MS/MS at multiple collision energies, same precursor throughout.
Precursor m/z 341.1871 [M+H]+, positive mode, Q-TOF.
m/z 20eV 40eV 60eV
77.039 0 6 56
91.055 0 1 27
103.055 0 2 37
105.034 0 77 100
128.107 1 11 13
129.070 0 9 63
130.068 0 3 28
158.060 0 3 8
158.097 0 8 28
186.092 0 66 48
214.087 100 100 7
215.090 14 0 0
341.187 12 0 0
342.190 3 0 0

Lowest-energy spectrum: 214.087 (C13H12NO2+) on top. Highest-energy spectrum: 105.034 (C7H5O+) on top.
{"fragments": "214.087 C13H12NO2+; 186.092 C12H12NO+; 158.097 C11H12N+; 128.107 C7H14NO+; 105.034 C7H5O+; 91.055 C7H7+; 77.039 C6H5+", "formula": "C20H24N2O3", "smiles": "O=C(CCCc1ncc(-c2ccccc2)o1)N1CCOC2CCCC21", "name": "1-{octahydrocyclopenta[b][1,4]oxazin-4-yl}-4-(5-phenyl-1,3-oxazol-2-yl)butan-1-one"}
